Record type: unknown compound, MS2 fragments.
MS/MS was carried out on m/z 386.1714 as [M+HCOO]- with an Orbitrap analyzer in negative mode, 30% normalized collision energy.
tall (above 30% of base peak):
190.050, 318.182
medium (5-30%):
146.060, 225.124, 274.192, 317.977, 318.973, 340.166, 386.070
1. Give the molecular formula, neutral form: C19H23N3O3
2. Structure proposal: Cc1c(OCC(=O)N2CCN(c3ccccc3)CC2)c(=O)ccn1C
